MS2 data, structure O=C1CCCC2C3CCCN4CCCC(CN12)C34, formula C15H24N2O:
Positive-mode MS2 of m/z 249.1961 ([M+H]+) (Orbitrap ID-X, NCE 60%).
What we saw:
LARGE, over 30%: m/z 249.196
MEDIUM, 5 to 30%: m/z 152.143 / 84.081 / 70.065 / 150.128 / 112.076 / 98.060 / 136.112 / 96.081 / 93.070 / 148.112 / 67.054 / 176.107 / 79.054 / 120.081 / 55.054 / 110.096 / 122.096 / 81.070 / 134.096
